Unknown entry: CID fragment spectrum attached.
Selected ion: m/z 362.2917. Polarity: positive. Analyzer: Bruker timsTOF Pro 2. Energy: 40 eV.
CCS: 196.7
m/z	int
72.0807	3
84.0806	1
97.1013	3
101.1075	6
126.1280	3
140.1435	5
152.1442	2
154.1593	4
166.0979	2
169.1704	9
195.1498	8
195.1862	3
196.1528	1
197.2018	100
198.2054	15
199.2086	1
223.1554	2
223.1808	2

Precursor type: [M+H]+
Exact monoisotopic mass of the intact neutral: 361.2842
Identify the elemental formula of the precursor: C20H36N5O+
Which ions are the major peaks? 197.2018 C12H25N2+; 195.1498 C11H19N2O+; 169.1704 C10H21N2+; 154.1593 C10H20N+; 140.1435 C9H18N+; 126.1280 C8H16N+; 101.1075 C5H13N2+; 97.1013 C7H13+
Composition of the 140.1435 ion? C9H18N+
To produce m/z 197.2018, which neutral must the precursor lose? C8H11N3O
Molecular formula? C20H35N5O
Sum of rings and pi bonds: 6
Please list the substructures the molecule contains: tertiary amine, urea, pyrazole
Molecule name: 4-(cyclohexylmethyl)-N-[1-(2-methylpropyl)-1H-pyrazol-4-yl]-1,4-diazepane-1-carboxamide
Predicted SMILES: CC(C)Cn1cc(NC(=O)N2CCCN(CC3CCCCC3)CC2)cn1
